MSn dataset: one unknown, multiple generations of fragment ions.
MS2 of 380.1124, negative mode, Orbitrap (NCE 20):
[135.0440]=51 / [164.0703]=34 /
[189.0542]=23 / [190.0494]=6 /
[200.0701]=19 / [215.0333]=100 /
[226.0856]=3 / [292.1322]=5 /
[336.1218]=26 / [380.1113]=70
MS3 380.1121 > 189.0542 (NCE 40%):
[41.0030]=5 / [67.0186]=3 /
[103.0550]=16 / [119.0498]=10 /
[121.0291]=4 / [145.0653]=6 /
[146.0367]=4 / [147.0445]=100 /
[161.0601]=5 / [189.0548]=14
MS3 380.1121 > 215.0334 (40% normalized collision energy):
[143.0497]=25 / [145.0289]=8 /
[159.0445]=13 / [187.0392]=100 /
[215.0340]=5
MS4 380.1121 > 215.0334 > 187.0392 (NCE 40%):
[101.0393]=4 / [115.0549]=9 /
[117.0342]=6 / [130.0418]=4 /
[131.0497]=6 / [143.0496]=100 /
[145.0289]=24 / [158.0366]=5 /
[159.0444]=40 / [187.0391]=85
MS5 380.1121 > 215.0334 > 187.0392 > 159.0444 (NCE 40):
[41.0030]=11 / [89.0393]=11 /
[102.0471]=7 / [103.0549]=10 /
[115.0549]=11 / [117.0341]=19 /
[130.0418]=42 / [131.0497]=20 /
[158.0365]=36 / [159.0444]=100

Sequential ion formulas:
C21H18NO6- -(C10H9NO3)-> C11H9O3-
C21H18NO6- -(C9H11NO2)-> C12H7O4- -(CO)-> C11H7O3- -(CO)-> C10H7O2-
Ion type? [M-H]-. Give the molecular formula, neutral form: C21H19NO6. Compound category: Organic acids and derivatives > Carboxylic acids and derivatives. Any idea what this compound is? EiM07-28439. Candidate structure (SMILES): Cc1c(CC(=O)NC(Cc2ccccc2)C(=O)O)c(=O)oc2cc(O)ccc12.
